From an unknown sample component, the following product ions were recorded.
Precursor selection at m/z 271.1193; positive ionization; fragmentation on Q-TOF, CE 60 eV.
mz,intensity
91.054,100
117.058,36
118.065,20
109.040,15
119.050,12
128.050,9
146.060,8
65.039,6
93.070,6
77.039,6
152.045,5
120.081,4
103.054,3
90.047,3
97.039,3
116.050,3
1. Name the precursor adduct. [M+H]+
2. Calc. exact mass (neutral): 270.1117
3. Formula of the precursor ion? C14H15N4O2+
4. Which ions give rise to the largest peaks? 118.065 C8H8N+; 117.058 C8H7N+; 91.054 C7H7+
5. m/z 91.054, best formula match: C7H7+
6. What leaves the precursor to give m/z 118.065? C6H7N3O2
7. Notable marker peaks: 91.054 = benzyl/tropylium; 77.039 = phenyl
8. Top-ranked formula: C14H14N4O2
9. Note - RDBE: 10
10. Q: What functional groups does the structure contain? urea, benzene ring
11. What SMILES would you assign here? Cn1ccnc(NC(=O)N2Cc3ccccc3C2)c1=O
